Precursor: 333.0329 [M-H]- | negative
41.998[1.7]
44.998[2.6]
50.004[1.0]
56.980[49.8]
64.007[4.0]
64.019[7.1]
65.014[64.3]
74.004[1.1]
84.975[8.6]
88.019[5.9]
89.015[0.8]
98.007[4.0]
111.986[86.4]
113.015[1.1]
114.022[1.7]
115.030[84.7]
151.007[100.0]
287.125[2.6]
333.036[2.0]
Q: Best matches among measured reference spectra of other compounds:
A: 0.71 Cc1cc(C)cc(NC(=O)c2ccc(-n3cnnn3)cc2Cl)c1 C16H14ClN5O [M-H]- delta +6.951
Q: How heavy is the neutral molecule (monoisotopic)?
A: 334.0404
Q: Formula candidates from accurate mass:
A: C13H11ClN6OS (-0.5 ppm), C10H14N4O5S2 (-1.2 ppm), C19H11O4P (+2.0 ppm), C12H15ClN2O5S (+3.5 ppm), C10H8F6N2O4 (+4.0 ppm); 58 CHNOPSFCl formulas within 5 ppm
Q: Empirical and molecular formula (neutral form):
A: C13H11ClN6OS
Q: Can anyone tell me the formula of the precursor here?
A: C13H10ClN6OS-
Q: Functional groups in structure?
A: amide; benzene ring; thiazole; aryl chloride
Q: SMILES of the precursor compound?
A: C(=O)(NCc1cnc(C)s1)c1ccc(-n2cnnn2)cc1Cl
Q: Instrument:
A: Orbitrap ID-X, MSn scans merged into one pseudo-MS2
Q: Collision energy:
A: stepped or merged NCE 20/30/40/60
